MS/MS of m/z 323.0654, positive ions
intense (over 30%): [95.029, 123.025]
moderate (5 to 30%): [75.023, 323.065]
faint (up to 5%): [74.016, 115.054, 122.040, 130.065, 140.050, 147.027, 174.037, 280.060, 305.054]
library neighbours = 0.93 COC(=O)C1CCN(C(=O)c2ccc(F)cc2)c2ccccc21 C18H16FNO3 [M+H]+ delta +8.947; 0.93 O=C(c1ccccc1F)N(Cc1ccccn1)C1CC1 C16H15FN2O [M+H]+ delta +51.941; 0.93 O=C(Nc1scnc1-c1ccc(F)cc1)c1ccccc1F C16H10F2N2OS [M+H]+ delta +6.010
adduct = [M+H]+
neutral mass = 322.0576
candidate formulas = C18H11FN2OS (+1.6 ppm), C9H20ClFN2O3S2 (-2.1 ppm), C7H11ClF4N6O2 (+4.1 ppm); 97 CHNOPSFCl formulas within 10 ppm
formula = C18H11FN2OS
fragments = 123.025 C7H4FO+, 95.029 C6H4F+, 75.023 C6H3+
rdbe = 14
smiles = N#Cc1cc(-c2ccccc2)sc1NC(=O)c1ccc(F)cc1
instrument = Bruker timsTOF Pro 2
collision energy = stepped 20/40/60 eV
ccs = 175.8
